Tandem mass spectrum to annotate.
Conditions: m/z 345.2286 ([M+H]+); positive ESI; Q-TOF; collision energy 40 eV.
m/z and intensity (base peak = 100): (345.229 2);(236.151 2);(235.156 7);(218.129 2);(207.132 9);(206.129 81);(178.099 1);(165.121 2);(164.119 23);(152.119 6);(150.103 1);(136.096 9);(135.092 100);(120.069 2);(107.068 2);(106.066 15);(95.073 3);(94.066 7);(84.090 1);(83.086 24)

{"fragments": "235.156 C12H19N4O+, 206.129 C11H16N3O+, 164.119 C9H14N3+, 152.119 C8H14N3+, 135.092 C8H11N2+, 106.066 C7H8N+, 94.066 C6H8N+, 83.086 C6H11+", "formula": "C19H28N4O2", "groups": "amide, aniline nitrogen, pyridine", "smiles": "CN(C)c1cccc(CNC(=O)C2CN(C(=O)C3CCCCC3)C2)n1", "name": "1-cyclohexanecarbonyl-N-{[6-(dimethylamino)pyridin-2-yl]methyl}azetidine-3-carboxamide"}
